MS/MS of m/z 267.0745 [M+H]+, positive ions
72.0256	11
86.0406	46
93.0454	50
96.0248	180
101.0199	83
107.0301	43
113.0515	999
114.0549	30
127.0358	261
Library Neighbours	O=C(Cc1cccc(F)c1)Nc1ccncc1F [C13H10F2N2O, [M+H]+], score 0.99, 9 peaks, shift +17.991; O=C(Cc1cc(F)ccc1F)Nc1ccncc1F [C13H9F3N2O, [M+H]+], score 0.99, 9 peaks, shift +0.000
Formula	C13H9F3N2O
Fragments	127.0358 C7H5F2+; 113.0515 C5H6FN2+; 96.0248 C5H3FN+
Smiles	O=C(Cc1ccc(F)c(F)c1)Nc1ccncc1F
Instrument	Bruker timsTOF Pro 2
Collision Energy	60 eV
Ccs	157.2
